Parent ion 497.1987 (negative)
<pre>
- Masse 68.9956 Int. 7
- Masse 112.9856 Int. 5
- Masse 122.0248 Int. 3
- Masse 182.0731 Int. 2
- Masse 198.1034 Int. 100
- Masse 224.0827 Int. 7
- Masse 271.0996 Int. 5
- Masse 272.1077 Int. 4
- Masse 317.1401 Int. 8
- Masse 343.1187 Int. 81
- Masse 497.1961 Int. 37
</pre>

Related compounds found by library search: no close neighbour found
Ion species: [M-H]-
Anyone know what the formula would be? C32H26N4O2
Elemental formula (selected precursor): C32H25N4O2-
MS2 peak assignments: 343.1187 C20H15N4O2-; 317.1401 C19H17N4O-; 271.0996 C17H11N4-; 224.0827 C13H10N3O-; 198.1034 C12H12N3-
Elucidated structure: c1cc(NC(=O)c2ccccc2-c2ccccc2)ccc1C(=O)N1CCc2[nH]c(C)nc2-c2ccccc21
Compound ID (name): Conivaptan
Which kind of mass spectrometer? Orbitrap ID-X
Collision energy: 45% (normalized)
